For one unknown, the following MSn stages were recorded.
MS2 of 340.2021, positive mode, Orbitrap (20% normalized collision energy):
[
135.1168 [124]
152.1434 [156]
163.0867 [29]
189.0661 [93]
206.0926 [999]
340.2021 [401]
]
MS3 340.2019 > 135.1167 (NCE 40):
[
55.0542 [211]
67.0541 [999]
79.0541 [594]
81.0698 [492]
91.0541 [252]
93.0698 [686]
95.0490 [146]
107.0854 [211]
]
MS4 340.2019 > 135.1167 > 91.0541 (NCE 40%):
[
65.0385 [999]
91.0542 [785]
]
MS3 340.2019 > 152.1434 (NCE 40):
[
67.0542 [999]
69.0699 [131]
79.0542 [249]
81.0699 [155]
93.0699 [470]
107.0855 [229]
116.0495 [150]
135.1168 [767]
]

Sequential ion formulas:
C20H26N3O2+ -(C10H11N3O2)-> C10H15+ -(C3H8)-> C7H7+
C20H26N3O2+ -(C10H8N2O2)-> C10H18N+
1. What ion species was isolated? [M+H]+
2. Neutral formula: C20H25N3O2
3. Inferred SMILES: O=C(Nc1ccc2c(c1)C(=O)NCC2)NC1CC2CC1C1CCCC21
